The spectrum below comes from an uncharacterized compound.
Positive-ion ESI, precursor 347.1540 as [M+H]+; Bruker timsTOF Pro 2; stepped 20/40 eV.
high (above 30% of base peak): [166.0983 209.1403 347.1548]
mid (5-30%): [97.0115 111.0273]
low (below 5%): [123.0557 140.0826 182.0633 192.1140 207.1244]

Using [M+H]+, the arithmetic 347.1540 - 1.0073 gives 346.1467 Da for M.
formula_candidates=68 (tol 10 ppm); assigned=C17H22N4O2S; error=+1.1 ppm; rdbe=9
Going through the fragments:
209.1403 C10H17N4O+, loss of C7H6OS
166.0983 C8H12N3O+, loss of C9H11NOS
140.0826 C6H10N3O+, loss of C11H13NOS
111.0273 C6H7S+, loss of C11H16N4O2
97.0115 C5H5S+, loss of C12H18N4O2
Matched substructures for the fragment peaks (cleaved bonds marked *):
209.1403 *N1CCN(c2nc(C)cc(OC)n2)CC1
140.0826 *N(*)c1nc(C)cc(OC)n1
111.0273 *CCc1ccsc1
97.0115 *Cc1ccsc1
Annotation: COc1cc(C)nc(N2CCN(C(=O)CCc3ccsc3)CC2)n1, C17H22N4O2S
